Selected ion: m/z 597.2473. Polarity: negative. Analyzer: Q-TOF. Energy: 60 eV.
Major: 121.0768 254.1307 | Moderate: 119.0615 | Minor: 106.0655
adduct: [2M-H]-
formula: C16H17N3O3
rdbe: 10
smiles: O=C(O)Cc1cccc(NC(=O)c2cnn3c2CCCC3)c1
